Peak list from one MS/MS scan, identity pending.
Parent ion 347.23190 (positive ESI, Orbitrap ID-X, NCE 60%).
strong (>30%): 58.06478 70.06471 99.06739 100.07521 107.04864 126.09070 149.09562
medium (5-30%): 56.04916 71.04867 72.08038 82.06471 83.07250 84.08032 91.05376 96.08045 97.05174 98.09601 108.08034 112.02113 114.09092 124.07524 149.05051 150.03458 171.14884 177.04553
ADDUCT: [M+H]+
FORMULA: C20H30N2O3
GROUPS: amide; tertiary amine; benzene ring
SMILES: C1OCCC1N1CCCN(C(=O)COc2ccc(C(C)C)cc2)CC1
